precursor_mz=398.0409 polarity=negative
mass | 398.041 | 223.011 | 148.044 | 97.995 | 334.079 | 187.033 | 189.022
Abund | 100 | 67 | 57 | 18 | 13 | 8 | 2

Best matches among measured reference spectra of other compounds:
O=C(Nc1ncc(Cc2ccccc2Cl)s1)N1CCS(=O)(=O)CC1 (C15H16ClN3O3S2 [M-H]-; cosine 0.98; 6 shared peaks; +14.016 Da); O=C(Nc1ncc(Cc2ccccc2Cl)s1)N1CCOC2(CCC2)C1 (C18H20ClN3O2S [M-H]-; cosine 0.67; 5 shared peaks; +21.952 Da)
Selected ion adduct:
[M-H]-
So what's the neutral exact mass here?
399.0478
Formula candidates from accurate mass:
C16H18ClN3O3S2 (+0.9 ppm), C12H19ClF4NO3PS (+8.5 ppm), C17H15ClFNO7 (-9.9 ppm); 220 CHNOPSFCl formulas within 10 ppm
Chemical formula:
C16H18ClN3O3S2
Can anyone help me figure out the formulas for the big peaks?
334.079 C16H17ClN3OS-, 223.011 C10H8ClN2S-, 187.033 C10H7N2S-, 148.044 C5H10NO2S-, 97.995 C3H2N2S-
Which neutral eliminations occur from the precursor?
O2S (sulfur dioxide) to 334.079
Calc. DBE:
9
Identify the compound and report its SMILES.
CC1CN(C(=O)Nc2ncc(Cc3ccccc3Cl)s2)CCS1(=O)=O
Which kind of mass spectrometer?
Bruker timsTOF Pro 2
Energy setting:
stepped 20/40/60 eV
Collision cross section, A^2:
197.6
